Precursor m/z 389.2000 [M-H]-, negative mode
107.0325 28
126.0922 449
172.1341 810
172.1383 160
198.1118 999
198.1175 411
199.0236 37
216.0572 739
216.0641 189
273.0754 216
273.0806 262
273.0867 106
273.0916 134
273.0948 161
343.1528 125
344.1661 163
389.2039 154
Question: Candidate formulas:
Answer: C11H30N6O9 (-0.4 ppm), C20H27FN4O3 (+1.4 ppm), C15H28ClFN8O (+3.6 ppm); 73 CHNOPSFCl formulas within 10 ppm
Question: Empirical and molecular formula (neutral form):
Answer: C20H27FN4O3
Question: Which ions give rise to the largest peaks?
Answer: 273.0806 C13H10FN4O2-; 198.1175 C10H15FN2O-; 198.1118 C10H16NO3-; 172.1341 C9H18NO2-; 126.0922 C7H12NO-
Question: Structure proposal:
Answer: CCOC1CC(O)(CNC(=O)NCc2ccc(-n3ccnc3)c(F)c2)C1(C)C
Question: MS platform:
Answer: Bruker timsTOF Pro 2
Question: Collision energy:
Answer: stepped 20/40 eV
Question: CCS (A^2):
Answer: 203.8
